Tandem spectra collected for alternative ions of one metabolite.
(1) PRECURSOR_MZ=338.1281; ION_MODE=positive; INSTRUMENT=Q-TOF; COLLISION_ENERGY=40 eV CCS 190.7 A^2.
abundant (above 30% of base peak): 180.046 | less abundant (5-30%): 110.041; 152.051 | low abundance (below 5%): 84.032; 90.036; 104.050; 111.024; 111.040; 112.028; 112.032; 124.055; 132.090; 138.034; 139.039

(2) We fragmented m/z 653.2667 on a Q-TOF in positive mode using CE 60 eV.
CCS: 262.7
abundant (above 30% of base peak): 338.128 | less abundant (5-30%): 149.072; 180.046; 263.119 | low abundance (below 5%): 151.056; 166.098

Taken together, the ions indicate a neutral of 315.1389 from 338.1281 as [M+Na]+; 315.1387 from 653.2667 as [2M+Na]+.
Q: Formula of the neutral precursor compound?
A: C17H18FN3O2
Q: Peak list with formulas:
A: from the [M+Na]+ precursor, 180.046 C9H7FNO2+, 152.051 C8H7FNO+, 111.024 C6H4FO+, 110.041 C6H5FN+
Q: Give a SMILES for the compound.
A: O=C(NC1CCOc2c(F)cccc21)c1cc2n(n1)CCCC2
